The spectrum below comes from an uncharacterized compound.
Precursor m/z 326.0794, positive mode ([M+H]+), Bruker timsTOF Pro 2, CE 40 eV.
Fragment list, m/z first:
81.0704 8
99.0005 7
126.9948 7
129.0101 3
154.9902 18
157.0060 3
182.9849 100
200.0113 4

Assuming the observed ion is [M+H]+, M is 326.0794 - 1.0073 = 325.0721 Da.
Tolerance 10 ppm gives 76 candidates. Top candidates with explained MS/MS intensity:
C15H16ClNO5 +1.3 ppm, 100%
C14H16NO6P +1.8 ppm, 100%
C9H11F4N7S -3.5 ppm, 100%
C8H14Cl2FN9 -3.7 ppm, 100%
C11H14F3N3O3S +4.1 ppm, 100%
NOTE: C15H16ClNO5 and C14H16NO6P tie on coverage -> reporting C15H16ClNO5 (+1.3 ppm, RDBE 8)
Explaining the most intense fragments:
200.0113 C8H7ClNO3+, loss of C7H10O2
182.9849 C8H4ClO3+, loss of C7H13NO2
157.0060 C7H6ClO2+, loss of C8H11NO3
154.9902 C7H4ClO2+, loss of C8H13NO3
129.0101 C6H6ClO+, loss of C9H11NO4
126.9948 C6H4ClO+, loss of C9H13NO4
99.0005 C5H4Cl+, loss of C10H13NO5
81.0704 C6H9+, loss of C9H8ClNO5
It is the C15H16ClNO5 compound drawn as O=C(NC1CCC(C(=O)O)CC1)c1cc(Cl)c2c(c1)OCO2.
